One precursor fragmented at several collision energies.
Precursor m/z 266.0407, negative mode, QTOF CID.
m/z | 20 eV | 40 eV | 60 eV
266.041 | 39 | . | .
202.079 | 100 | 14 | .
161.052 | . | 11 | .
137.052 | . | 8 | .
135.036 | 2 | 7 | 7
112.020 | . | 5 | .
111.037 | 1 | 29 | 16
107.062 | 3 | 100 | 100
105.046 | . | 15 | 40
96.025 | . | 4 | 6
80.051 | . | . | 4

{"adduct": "[M-H]-", "formula": "C11H10FN3O2S", "smiles": "c1c(C)ccnc1NS(=O)(=O)c1cncc(F)c1"}
